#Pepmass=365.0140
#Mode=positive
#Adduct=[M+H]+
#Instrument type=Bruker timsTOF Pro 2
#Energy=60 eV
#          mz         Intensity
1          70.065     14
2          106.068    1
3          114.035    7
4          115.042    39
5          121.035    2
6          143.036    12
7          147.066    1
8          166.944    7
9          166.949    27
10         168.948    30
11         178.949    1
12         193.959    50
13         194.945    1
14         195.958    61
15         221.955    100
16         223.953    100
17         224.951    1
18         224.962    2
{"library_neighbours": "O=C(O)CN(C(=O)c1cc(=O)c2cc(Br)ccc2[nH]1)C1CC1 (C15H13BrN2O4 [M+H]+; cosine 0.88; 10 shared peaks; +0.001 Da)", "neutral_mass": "364.0059", "formula": "C15H13BrN2O4", "precursor_ion": "C15H14BrN2O4+", "smiles": "O=C(O)C1CCCN1C(=O)c1cc(=O)c2cc(Br)ccc2[nH]1"}
